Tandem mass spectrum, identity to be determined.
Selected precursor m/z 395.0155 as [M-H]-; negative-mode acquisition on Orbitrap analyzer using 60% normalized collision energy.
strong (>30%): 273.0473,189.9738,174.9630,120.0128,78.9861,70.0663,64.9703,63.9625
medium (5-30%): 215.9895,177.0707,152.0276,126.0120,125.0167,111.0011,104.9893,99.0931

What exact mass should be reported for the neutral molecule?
396.0217
Ion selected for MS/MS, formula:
C13H16ClN2O6S2-
What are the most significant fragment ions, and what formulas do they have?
273.0473 C11H14ClN2O2S-; 189.9738 C6H5ClNO2S-; 174.9630 C6H4ClO2S-; 120.0128 C3H6NO2S-; 78.9861 CH3O2S-; 70.0663 C4H8N-; 64.9703 HO2S-; 63.9625 O2S-
Q: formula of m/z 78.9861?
CH3O2S-
What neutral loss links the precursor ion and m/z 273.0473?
C2H2O4S
What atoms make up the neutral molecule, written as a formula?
C13H17ClN2O6S2
Ring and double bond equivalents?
6
What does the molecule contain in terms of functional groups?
carboxylic acid; sulfonamide; benzene ring; aryl chloride
What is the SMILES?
CS(=O)(=O)N1CCCN(S(=O)(=O)c2cc(Cl)cc(C(=O)O)c2)CC1
